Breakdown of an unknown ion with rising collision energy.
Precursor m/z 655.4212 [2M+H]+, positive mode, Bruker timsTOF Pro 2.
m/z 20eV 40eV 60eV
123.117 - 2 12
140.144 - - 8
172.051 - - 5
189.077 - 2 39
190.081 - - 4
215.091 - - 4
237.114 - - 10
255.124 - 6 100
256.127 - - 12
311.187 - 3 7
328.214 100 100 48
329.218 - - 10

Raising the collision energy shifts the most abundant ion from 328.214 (C18H26N5O+) to 255.124 (C14H15N4O+).
1. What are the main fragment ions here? 328.214 C18H26N5O+, 255.124 C14H15N4O+, 189.077 C9H9N4O+, 123.117 C9H15+
2. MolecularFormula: C18H25N5O
3. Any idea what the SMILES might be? CC1(C)CC(NC(=O)c2ncn(-c3ccccc3)n2)CC(C)(C)N1
4. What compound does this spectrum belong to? 1-phenyl-N-(2,2,6,6-tetramethylpiperidin-4-yl)-1H-1,2,4-triazole-3-carboxamide
